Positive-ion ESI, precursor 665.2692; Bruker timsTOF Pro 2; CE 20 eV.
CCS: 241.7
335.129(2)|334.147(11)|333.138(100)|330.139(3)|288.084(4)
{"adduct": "[2M+H]+", "neutral_mass": "332.1307", "formula": "C16H20N4O2S", "fragments": "333.138 C16H21N4O2S+", "rdbe": "9"}
